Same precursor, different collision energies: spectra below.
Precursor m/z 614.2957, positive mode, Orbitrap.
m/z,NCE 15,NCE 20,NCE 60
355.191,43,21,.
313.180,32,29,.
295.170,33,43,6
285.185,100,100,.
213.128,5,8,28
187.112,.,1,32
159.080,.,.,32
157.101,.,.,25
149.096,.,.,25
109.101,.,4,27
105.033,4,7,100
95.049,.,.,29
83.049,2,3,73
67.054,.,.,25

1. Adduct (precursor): [M+NH4]+
2. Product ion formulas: 355.191 C22H27O4+, 159.080 C11H11O+, 149.096 C10H13O+, 105.033 C7H5O+, 95.049 C6H7O+, 83.049 C5H7O+
3. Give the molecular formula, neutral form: C33H40O10
4. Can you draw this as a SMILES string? CC(=O)OC1C(C)=CC(=O)C(OC(C)=O)C(C)(C)C=CC(C)C(=O)C2(OC(C)=O)CC(C)C(OC(=O)c3ccccc3)C12
